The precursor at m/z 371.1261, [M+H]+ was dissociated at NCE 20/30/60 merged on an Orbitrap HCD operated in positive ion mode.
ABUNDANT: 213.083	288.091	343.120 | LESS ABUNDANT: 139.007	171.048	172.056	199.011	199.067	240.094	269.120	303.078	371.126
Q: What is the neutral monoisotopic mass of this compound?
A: 370.1190
Q: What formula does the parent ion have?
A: C17H16FN6O3+
Q: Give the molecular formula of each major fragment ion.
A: 303.078 C16H8FN6+, 213.083 C13H10FN2+, 199.067 C12H8FN2+
Q: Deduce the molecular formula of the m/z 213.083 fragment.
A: C13H10FN2+
Q: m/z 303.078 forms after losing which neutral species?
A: CH8O3
Q: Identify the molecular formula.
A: C17H15FN6O3
Q: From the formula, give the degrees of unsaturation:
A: 13
Q: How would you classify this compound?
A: Phenylpyridines
Q: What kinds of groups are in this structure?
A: alcohol; carbamate; benzene ring; pyridine; aryl fluoride
Q: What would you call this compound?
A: Tedizolid
Q: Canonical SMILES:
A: Cn1nnc(-c2ccc(-c3ccc(N4CC(CO)OC4=O)cc3F)cn2)n1
